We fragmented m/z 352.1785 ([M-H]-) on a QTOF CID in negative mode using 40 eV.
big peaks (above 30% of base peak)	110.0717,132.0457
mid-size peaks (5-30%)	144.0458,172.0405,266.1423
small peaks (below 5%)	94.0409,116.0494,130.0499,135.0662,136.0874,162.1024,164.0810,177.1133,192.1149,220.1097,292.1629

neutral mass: 353.1852
formula: C19H23N5O2
fragments: 266.1423 C15H16N5-, 172.0405 C10H6NO2-, 144.0458 C9H6NO-, 132.0457 C8H6NO-, 110.0717 C5H8N3-
groups: amide, nitrile, benzene ring
smiles: CC(C)c1nc2n(n1)CCCC2NC(=O)COc1ccc(CC#N)cc1
name: 2-[4-(cyanomethyl)phenoxy]-N-[2-(propan-2-yl)-5H,6H,7H,8H-[1,2,4]triazolo[1,5-a]pyridin-8-yl]acetamide
